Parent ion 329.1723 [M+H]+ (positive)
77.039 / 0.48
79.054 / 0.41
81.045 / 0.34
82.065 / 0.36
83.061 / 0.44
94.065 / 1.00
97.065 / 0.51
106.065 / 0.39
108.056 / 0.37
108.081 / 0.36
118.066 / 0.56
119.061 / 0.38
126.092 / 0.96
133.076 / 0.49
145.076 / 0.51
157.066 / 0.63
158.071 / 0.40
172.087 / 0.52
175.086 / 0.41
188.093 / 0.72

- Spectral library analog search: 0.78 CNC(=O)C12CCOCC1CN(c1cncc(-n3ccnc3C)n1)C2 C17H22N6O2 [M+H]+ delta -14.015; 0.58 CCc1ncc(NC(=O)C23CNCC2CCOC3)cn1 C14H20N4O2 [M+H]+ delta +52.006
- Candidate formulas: C16H20N6O2 (+0.8 ppm), C11H20F4N6O (+4.7 ppm), C13H24N6O2S (-9.5 ppm); 41 CHNOPSFCl formulas within 10 ppm
- Identify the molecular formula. C16H20N6O2
- Note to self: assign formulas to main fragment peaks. 188.093 C9H10N5+, 126.092 C7H12NO+, 94.065 C6H8N+
- What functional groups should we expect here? amide; pyrrolidine; imidazole
- SMILES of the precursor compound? Cc1nccn1-c1cncc(N2CC3COCCC3(C(N)=O)C2)n1
- MS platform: Bruker timsTOF Pro 2
- Which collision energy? 60 eV
- CCS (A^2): 181.8
